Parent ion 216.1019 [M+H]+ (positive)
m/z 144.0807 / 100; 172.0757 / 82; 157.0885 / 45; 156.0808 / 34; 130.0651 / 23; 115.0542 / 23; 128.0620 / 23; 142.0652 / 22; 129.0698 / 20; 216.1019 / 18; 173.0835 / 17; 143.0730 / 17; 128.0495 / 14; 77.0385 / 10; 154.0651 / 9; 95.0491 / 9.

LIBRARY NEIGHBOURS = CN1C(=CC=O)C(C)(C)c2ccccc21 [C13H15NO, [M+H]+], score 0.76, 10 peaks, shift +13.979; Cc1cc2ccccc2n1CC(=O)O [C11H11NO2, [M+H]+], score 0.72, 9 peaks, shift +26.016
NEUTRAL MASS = 215.0946
FORMULA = C13H13NO2
PRECURSOR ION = C13H14NO2+
SMILES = CCc1c(C)nc2ccccc2c1C(=O)O
NAME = 3-ethyl-2-methylquinoline-4-carboxylic acid
INSTRUMENT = Orbitrap ID-X, MSn scans merged into one pseudo-MS2
COLLISION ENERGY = stepped or merged NCE 20/40/60
